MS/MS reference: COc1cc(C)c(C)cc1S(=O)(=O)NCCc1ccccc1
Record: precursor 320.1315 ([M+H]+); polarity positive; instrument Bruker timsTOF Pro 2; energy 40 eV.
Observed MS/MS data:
105.0703 999
79.0543 189
91.0545 129
77.0388 108
103.0546 108
123.0812 77
107.0859 74
120.0575 61
151.0760 60
CCS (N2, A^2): 171.8
